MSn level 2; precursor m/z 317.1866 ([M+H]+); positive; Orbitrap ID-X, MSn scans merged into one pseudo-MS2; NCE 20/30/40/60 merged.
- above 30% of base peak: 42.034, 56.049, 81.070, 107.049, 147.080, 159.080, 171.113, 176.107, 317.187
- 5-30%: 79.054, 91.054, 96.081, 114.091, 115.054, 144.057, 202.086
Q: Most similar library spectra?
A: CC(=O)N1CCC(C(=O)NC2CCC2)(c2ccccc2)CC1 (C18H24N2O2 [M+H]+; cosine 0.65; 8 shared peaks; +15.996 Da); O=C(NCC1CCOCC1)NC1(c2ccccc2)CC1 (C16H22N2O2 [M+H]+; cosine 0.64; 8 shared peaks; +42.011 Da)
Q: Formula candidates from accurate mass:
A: C9H26FN6O3P (+1.6 ppm), C18H24N2O3 (+2.0 ppm), C13H25ClN6O (+4.7 ppm); 14 CHNOPSFCl formulas within 5 ppm
Q: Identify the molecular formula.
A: C18H24N2O3
Q: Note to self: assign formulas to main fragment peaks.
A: 176.107 C11H14NO+, 171.113 C8H15N2O2+, 159.080 C11H11O+, 147.080 C10H11O+, 107.049 C7H7O+, 81.070 C6H9+, 56.049 C3H6N+, 42.034 C2H4N+
Q: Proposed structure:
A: O=C(NC1CCC(O)CC1)N1CC=C(c2ccc(O)cc2)CC1
